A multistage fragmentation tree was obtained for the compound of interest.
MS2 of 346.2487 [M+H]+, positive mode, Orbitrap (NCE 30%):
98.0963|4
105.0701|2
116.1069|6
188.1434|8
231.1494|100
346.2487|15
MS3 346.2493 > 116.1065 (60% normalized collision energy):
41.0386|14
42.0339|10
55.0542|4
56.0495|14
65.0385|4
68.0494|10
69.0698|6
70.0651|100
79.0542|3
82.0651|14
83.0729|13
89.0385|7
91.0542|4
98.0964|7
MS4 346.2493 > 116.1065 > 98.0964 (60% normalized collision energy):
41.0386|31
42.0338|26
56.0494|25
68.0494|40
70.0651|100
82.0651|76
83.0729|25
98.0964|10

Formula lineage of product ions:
C20H32N3O2+ -(C14H18N2O)-> C6H14NO+ -(H2O)-> C6H12N+
formula: C20H31N3O2
smiles: c1ccccc1CCN1CCC(NC(=O)N2CCCC(C)(O)C2)CC1
